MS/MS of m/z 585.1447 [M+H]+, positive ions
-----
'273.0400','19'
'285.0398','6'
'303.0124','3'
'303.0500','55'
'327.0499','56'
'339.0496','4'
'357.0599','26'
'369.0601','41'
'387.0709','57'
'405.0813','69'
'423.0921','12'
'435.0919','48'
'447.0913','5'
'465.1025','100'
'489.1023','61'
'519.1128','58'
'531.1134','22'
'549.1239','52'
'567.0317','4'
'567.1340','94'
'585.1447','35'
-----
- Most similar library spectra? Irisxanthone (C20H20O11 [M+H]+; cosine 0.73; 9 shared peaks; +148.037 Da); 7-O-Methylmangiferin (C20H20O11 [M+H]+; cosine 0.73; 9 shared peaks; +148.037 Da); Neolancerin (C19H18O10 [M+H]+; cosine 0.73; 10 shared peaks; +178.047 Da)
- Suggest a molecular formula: C25H28O16
- Which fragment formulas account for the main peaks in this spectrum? 567.1340 C25H27O15+, 519.1128 C24H23O13+, 489.1023 C23H21O12+, 465.1025 C21H21O12+, 405.0813 C19H17O10+, 387.0709 C19H15O9+, 327.0499 C17H11O7+, 303.0500 C15H11O7+
- functional_groups: phenol; alcohol; glycoside; benzene ring
- Proposed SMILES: O=c1c2cc(OC3OC(CO)C(O)C(O)C3O)c(O)cc2oc2cc(O)c(C3OC(CO)C(O)C(O)C3O)c(O)c12
- Common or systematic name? Neomangiferin
- Which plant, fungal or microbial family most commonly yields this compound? Gentianaceae
- MS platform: Orbitrap ID-X
- Energy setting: NCE 20
